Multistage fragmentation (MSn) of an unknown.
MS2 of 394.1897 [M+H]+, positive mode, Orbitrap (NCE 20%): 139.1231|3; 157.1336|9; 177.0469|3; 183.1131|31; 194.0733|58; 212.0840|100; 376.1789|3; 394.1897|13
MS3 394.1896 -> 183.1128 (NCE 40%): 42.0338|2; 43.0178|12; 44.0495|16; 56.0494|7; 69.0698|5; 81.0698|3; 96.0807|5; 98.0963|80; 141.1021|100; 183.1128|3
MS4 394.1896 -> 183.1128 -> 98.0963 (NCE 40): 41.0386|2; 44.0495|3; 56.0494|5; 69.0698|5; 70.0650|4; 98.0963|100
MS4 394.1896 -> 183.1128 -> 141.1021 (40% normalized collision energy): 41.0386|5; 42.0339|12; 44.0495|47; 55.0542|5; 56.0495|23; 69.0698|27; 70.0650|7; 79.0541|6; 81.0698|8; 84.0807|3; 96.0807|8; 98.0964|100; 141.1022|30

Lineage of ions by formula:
C20H29ClN3O3+ -(C11H14ClNO)-> C9H15N2O2+ -(C3H3NO2)-> C6H12N+
C20H29ClN3O3+ -(C11H14ClNO)-> C9H15N2O2+ -(C2H2O)-> C7H13N2O+
Q: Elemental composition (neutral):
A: C20H28ClN3O3
Q: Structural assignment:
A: CC(=O)N1CCC(CNC(=O)N2CCC(O)(Cc3cccc(Cl)c3)C2)CC1
